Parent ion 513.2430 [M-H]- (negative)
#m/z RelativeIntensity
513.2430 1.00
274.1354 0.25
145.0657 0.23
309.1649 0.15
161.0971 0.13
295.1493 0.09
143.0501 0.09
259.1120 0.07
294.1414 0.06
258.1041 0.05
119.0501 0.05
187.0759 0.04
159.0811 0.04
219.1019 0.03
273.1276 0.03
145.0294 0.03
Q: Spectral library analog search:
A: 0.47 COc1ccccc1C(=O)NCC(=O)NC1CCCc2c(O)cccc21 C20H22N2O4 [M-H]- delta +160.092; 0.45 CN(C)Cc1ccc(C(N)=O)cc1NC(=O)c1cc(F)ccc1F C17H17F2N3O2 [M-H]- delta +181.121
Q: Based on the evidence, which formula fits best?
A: C33H35FO4
Q: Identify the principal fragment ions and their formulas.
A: 309.1649 C24H21-, 274.1354 C20H18O-, 161.0971 C11H13O-, 145.0657 C10H9O-, 143.0501 C10H7O-
Q: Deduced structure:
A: COc1ccc(F)c(-c2ccc(COc3cccc(C(CC(=O)O)C4CC4)c3)cc2C2=CCCC2(C)C)c1
Q: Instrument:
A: Orbitrap ID-X, MSn scans merged into one pseudo-MS2
Q: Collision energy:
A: NCE 20/40/45/60 merged
